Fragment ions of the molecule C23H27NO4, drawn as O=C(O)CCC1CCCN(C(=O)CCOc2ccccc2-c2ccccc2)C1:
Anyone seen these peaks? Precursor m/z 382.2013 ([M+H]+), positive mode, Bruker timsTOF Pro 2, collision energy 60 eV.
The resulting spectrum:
**strong (30-100%)** 96.081 [C6H10N+],95.086 [C7H11+],140.107 [C8H14NO+],81.071 [C6H9+]
**medium (5-30%)** 138.092 [C8H12NO+],155.086 [C12H11+],165.070 [C13H9+],123.081 [C8H11O+],153.070 [C12H9+],79.055 [C6H7+],93.070 [C7H9+],67.055 [C5H7+],77.039 [C6H5+],166.084,184.134 [C10H18NO2+],110.097 [C7H12N+]
